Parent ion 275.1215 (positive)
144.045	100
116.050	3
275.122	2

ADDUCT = [M+H]+
FORMULA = C15H18N2OS
NAME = 5-(2,3-dimethylthiomorpholine-4-carbonyl)-1H-indole
SMILES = CC1SCCN(C(=O)c2ccc3[nH]ccc3c2)C1C
INSTRUMENT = Bruker timsTOF Pro 2
COLLISION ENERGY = 20 eV
CCS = 163.1
